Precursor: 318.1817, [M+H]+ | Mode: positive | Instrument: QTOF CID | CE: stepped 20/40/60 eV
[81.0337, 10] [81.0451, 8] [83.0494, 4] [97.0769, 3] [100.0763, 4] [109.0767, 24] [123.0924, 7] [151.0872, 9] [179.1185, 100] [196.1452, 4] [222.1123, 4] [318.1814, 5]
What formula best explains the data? C17H23N3O3. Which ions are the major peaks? 179.1185 C10H15N2O+, 151.0872 C8H11N2O+, 109.0767 C6H9N2+, 81.0451 C4H5N2+, 81.0337 C5H5O+. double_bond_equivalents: 8. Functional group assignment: amide; furan; pyrazole. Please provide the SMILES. CCn1cc(C2OCCCC2NC(=O)CCc2ccco2)cn1.
